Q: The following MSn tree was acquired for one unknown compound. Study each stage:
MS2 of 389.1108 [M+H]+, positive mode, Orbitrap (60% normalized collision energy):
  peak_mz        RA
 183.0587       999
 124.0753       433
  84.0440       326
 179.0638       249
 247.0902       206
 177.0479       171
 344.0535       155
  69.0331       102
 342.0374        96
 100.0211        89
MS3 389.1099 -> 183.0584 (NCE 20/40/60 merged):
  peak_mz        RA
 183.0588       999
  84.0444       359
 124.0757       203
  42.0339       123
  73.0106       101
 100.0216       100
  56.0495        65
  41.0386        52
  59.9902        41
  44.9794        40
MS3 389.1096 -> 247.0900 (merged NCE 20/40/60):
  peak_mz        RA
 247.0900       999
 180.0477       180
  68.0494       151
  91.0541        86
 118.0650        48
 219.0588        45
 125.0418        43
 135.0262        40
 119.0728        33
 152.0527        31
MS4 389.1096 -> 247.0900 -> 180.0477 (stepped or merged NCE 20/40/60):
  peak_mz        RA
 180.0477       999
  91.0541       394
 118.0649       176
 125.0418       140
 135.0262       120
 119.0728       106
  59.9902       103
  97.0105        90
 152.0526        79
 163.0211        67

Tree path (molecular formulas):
C18H21N4O2S2+ -(C10H10N2OS)-> C8H11N2OS+
C18H21N4O2S2+ -(C5H6N2OS)-> C13H15N2OS+ -(C4H5N)-> C9H10NOS+
1. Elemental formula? C18H20N4O2S2
2. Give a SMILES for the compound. c1(SC(CC)C(=O)Nc2sc3c(c2C#N)CCCC3)nc(=O)cc(C)[nH]1
